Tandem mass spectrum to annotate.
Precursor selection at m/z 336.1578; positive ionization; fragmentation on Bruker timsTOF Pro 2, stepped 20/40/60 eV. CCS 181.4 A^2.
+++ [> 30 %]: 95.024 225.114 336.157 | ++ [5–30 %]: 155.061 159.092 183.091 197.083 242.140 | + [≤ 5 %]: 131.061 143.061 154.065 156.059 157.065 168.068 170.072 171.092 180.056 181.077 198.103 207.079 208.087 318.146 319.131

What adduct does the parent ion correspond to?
[M+H]+
Assign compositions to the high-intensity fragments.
242.140 C13H16N5+; 225.114 C13H13N4+; 197.083 C11H9N4+; 183.091 C12H11N2+; 95.024 C4H3N2O+
MolecularFormula:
C17H17N7O
Detected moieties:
amide, aniline nitrogen, nitrile, benzene ring, pyrazole
Structure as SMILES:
N#Cc1c(CCCNC(=O)c2cc[nH]n2)nn(-c2ccccc2)c1N
